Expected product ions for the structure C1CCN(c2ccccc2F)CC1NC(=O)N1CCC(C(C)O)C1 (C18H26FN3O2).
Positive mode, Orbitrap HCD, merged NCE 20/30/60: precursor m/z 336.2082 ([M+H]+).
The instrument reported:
221.1085; 999 | 178.1025; 640 | 116.1067; 388 | 150.0712; 177 | 122.0398; 150 | 98.0961; 147 | 336.2087; 114 | 69.0696; 69 | 124.0554; 57 | 176.0871; 44 | 136.0555; 44 | 81.0697; 41 | 55.0541; 40 | 56.0493; 37 | 142.0860; 27
